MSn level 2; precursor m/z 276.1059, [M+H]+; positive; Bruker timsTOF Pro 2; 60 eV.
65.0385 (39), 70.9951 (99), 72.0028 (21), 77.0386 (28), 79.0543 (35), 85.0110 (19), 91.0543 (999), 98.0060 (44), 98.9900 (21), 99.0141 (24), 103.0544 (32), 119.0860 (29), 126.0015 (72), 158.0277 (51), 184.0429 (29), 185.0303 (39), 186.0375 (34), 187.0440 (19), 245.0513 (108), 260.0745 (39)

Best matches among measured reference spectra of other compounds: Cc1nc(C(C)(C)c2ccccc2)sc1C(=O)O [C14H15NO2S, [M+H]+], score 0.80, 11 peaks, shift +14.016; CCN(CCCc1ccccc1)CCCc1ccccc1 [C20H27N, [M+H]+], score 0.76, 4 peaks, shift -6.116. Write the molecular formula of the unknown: C15H17NO2S. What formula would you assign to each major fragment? 260.0745 C14H14NO2S+, 245.0513 C13H11NO2S+, 158.0277 C6H8NO2S+, 126.0015 C5H4NOS+, 98.0060 C4H4NS+. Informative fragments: 77.0386 = phenyl. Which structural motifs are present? ester, methoxy, benzene ring, thiazole. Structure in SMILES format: COC(=O)c1sc(C(C)(C)c2ccccc2)nc1C.
